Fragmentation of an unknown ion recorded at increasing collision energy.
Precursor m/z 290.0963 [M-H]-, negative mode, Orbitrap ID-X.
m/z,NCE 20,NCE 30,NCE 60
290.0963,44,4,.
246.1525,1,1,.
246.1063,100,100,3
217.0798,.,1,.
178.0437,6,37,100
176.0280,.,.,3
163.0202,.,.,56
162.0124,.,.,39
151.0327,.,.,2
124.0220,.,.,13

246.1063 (C13H16N3S-) is most intense at low collision energy but is overtaken by 178.0437 (C8H8N3S-) at high collision energy.
1. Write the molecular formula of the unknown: C14H17N3O2S
2. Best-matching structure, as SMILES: CCc1cc2c(N3CC(C)C(C(=O)O)C3)ncnc2s1
